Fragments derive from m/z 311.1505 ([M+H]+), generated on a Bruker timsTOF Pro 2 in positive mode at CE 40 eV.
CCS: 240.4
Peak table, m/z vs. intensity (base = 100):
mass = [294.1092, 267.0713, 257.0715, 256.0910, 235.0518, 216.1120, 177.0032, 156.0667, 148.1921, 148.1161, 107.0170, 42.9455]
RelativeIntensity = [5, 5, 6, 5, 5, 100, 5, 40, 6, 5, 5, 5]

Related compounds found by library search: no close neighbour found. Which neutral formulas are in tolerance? C17H18N4O2 (+0.8 ppm), C16H23ClN2O2 (-5.1 ppm), C10H23FN6S2 (+7.3 ppm), C11H23ClN4O4 (+7.9 ppm); 31 CHNOPSFCl formulas within 10 ppm. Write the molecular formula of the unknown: C17H18N4O2. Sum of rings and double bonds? 11. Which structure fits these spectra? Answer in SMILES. COC1CC(COc2cccnc2)N(c2ccc(C#N)cn2)C1.
